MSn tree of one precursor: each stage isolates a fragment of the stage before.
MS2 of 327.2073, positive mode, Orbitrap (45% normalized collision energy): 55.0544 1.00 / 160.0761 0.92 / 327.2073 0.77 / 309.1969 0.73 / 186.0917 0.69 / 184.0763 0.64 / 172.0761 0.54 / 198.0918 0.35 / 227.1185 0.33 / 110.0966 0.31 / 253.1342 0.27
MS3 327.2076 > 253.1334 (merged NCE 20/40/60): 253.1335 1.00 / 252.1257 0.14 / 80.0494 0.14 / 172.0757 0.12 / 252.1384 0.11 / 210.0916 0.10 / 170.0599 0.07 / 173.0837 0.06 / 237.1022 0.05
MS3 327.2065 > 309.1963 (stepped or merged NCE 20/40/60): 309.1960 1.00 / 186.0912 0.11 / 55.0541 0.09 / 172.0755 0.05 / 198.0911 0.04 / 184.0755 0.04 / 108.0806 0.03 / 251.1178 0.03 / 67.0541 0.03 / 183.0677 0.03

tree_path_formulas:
C20H27N2O2+ -(C4H10O)-> C16H17N2O+
C20H27N2O2+ -(H2O)-> C20H25N2O+
Adduct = [M+H]+
Formula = C20H26N2O2
Class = Alkaloids and derivatives / Cinchona alkaloids
Np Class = Alkaloids / Tryptophan alkaloids
Smiles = c1cc(C(O)C2CC3CCN2CC3CC)c2cc(OC)ccc2n1
